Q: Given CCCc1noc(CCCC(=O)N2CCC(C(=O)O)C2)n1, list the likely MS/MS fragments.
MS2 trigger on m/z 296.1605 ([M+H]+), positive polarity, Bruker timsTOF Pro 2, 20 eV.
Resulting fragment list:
#M/Z,height
85.077,0.03
86.061,0.06
116.072,0.22
139.051,0.31
181.098,1.00
184.098,0.09
212.093,0.11
296.161,0.82
CCS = 170.0
